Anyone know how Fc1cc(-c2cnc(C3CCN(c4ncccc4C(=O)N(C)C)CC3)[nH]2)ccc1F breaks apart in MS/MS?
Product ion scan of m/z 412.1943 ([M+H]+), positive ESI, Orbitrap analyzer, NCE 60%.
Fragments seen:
S > 30 %: 169.0759,187.0864. M 5–30 %: 108.0442,121.0394,131.0601,133.0758,135.0550,154.0460,159.0551,159.0914,161.0708,219.0729,233.0886,245.0886. W ≤ 5 %: 67.0540,80.0492,127.0352,147.0550,181.0570,218.0643.
